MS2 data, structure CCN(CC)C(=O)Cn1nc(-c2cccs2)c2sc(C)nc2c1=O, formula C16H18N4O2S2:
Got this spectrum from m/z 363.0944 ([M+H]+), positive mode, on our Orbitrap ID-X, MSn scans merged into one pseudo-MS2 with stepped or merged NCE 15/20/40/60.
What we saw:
74.096/0.04
81.974/0.07
95.990/0.06
109.969/0.02
123.001/0.04
137.017/0.11
138.001/0.08
149.017/0.02
150.996/0.11
155.027/0.14
169.007/0.31
174.025/0.06
192.989/0.03
219.004/0.03
229.030/0.11
234.015/0.05
234.999/0.05
262.010/1.00
290.005/0.81
363.094/0.03
